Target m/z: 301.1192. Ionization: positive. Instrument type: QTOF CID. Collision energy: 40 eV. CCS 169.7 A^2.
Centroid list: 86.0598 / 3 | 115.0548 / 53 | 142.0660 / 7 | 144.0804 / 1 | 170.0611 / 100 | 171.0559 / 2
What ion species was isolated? [M+H]+. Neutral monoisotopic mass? 300.1110. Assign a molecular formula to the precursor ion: C16H17N2O4+. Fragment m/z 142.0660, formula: C10H8N+. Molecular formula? C16H16N2O4. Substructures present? carboxylic acid; amide; benzene ring; morpholine. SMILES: O=C(O)C1COCCN1C(=O)c1ccc(-c2ccccc2)[nH]1.
